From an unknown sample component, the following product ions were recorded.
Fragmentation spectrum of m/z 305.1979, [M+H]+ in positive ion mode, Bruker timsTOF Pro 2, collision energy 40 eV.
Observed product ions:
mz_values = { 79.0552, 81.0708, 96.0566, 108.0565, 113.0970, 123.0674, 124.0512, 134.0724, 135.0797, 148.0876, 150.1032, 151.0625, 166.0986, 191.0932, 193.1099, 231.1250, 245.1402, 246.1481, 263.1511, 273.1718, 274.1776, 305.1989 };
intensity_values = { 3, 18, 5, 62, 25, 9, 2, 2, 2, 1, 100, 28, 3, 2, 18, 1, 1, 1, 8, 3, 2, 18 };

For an [M+H]+ ion, the uncharged species has mass 305.1979 - 1.0073 = 304.1906 Da.
Formula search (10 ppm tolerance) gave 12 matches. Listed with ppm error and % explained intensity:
C9H24N10S 0.0 ppm, 96%
C16H24N4O2 +2.3 ppm, 100%
C14H29N2O3P -3.1 ppm, 99%
C15H29ClN2O2 -3.7 ppm, 97%
C9H21FN10O +7.4 ppm, 83%
Of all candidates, C16H24N4O2 explains the product ions best (+2.3 ppm, RDBE 7).
Interpretation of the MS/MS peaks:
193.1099 C9H13N4O+, loss of C7H12O
151.0625 C6H7N4O+, loss of C10H18O
123.0674 C5H7N4+, loss of C11H18O2
113.0970 C7H13O+, loss of C9H12N4O
81.0708 C6H9+, loss of C10H16N4O2
Each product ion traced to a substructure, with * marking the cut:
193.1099 *c1nc(-c2cn(C)nc2C(C)C)no1
151.0625 *c1nc(-c2cn(C)nc2*)no1
113.0970 *C1(OC)CCCCC1
81.0708 *C1(*)CCCCC1
Identified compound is 5-(1-methoxycyclohexyl)-3-[1-methyl-3-(propan-2-yl)-1H-pyrazol-4-yl]-1,2,4-oxadiazole; C16H24N4O2; COC1(c2nc(-c3cn(C)nc3C(C)C)no2)CCCCC1
